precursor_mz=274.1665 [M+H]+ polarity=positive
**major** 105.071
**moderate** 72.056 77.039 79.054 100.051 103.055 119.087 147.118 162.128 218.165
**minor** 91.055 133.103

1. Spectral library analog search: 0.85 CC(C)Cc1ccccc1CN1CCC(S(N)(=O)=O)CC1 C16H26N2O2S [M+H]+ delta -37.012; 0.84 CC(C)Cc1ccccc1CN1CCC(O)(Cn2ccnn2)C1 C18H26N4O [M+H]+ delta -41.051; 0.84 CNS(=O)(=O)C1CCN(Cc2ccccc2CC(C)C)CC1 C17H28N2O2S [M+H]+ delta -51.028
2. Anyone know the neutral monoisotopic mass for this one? 273.1590
3. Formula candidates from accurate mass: C14H19N5O (+1.0 ppm), C14H27NS2 (+2.7 ppm), C12H24N3O2P (-5.1 ppm), C9H19F4N5 (+5.7 ppm), C13H24ClN3O (-5.7 ppm); 9 CHNOPSFCl formulas within 10 ppm
4. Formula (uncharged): C14H19N5O
5. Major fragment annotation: 162.128 C11H16N+; 147.118 C11H15+; 119.087 C9H11+; 91.055 C7H7+; 79.054 C6H7+; 77.039 C6H5+
6. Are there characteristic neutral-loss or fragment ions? 77.039 = phenyl
7. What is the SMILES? Cc1cccc(C(C)(C)CNC(=O)Cn2cnnn2)c1
8. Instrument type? Bruker timsTOF Pro 2
9. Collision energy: stepped 20/40/60 eV
10. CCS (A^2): 167.9
